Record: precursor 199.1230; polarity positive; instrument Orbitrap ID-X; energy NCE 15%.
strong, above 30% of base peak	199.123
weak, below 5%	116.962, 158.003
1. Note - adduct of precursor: [M+H]+
2. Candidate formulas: C13H14N2 (+0.1 ppm)
3. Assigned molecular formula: C13H14N2
